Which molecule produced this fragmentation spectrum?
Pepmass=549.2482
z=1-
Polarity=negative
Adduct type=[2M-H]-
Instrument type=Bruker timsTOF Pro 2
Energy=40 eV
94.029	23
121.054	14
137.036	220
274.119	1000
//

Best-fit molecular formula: C14H17N3O3
Structure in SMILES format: O=C(NC(C)(C)c1c(C)noc1C)c1cncc(O)c1
